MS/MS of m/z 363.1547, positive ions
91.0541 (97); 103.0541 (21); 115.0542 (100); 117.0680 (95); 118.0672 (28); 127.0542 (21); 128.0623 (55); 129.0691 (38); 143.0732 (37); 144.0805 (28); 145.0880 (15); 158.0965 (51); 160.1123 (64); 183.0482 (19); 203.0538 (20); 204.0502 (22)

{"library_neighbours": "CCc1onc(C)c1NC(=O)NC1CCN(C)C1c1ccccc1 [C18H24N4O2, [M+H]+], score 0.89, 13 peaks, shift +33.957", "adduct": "[M+H]+", "formula": "C17H17F3N6", "groups": "tertiary amine, benzene ring, pyrrolidine, pyrimidine, trifluoromethyl", "smiles": "CN1CCC(Nc2cc(C(F)(F)F)nc3ncnn23)C1c1ccccc1", "instrument": "Bruker timsTOF Pro 2", "collision_energy": "60 eV", "ccs": "185.6"}
